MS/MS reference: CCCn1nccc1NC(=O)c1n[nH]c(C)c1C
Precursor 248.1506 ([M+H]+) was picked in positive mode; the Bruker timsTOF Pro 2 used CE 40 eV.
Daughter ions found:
"mass","RA"
"188.094","5"
"126.103","3"
"123.056","100"
"110.036","3"
"84.056","6"
